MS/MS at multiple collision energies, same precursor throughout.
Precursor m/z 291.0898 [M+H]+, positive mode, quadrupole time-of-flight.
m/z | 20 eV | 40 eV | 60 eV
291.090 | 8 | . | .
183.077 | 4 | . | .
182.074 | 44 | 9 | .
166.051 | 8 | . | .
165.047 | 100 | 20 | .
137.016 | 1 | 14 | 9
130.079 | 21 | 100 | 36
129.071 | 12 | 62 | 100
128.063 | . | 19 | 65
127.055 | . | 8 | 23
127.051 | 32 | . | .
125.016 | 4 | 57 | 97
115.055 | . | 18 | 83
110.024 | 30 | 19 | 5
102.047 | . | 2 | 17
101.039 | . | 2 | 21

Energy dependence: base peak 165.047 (C10H10Cl+) at low CE -> 129.071 (C10H9+) at high CE.
Fragments	182.074 C10H13ClN+; 165.047 C10H10Cl+; 137.016 C8H6Cl+; 130.079 C10H10+; 129.071 C10H9+; 128.063 C10H8+; 127.055 C10H7+; 127.051 C5H7N2O2+
Formula	C15H15ClN2O2
Smiles	O=C(Cc1ccon1)NCC1(c2ccccc2Cl)CC1
